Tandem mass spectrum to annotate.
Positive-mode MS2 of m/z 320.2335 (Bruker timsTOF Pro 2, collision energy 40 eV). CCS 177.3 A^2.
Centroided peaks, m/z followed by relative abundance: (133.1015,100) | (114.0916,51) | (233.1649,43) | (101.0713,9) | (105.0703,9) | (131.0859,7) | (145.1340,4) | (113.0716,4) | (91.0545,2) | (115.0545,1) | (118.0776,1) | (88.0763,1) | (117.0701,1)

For [M+H]+ the neutral molecule weighs 320.2335 - 1.0073 = 319.2262.
The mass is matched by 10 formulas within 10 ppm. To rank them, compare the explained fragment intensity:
C18H29N3O2 +0.8 ppm, 100%
C14H25N9 +9.2 ppm, 70%
C11H26FN9O +5.6 ppm, 48%
C15H30FN3O3 -2.8 ppm, 30%
Discriminating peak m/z 113.0716: C18H29N3O2 explains as C5H9N2O+; C14H25N9 has no candidate.
Of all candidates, C18H29N3O2 explains the product ions best (+0.8 ppm, RDBE 6).
My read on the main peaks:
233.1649 C14H21N2O+, loss of morpholine (C4H9NO)
145.1340 C7H17N2O+, loss of C11H13NO
133.1015 C10H13+, loss of C8H17N3O2
131.0859 C10H11+, loss of C8H19N3O2
114.0916 C6H12NO+, loss of C12H18N2O
113.0716 C5H9N2O+, loss of C13H21NO
105.0703 C8H9+, loss of C10H21N3O2
101.0713 C4H9N2O+, loss of C14H21NO
Bond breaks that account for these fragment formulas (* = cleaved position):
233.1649 *CCN(C)C(=O)NCCc1cc(C)cc(C)c1
145.1340 *N(C)CCN1CCOCC1
133.1015 *CCc1cc(C)cc(C)c1
131.0859 *CCc1cc(C)cc(C)c1
The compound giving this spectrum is 1-[2-(3,5-dimethylphenyl)ethyl]-3-methyl-3-[2-(morpholin-4-yl)ethyl]urea, C18H29N3O2, SMILES Cc1cc(C)cc(CCNC(=O)N(C)CCN2CCOCC2)c1.
